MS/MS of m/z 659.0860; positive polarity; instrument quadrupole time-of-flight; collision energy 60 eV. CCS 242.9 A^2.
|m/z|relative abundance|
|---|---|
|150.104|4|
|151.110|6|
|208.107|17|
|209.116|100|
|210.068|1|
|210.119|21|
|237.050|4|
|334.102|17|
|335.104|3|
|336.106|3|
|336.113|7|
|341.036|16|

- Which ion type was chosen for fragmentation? [2M+Na]+
- Which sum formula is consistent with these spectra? C15H11FN2O3S
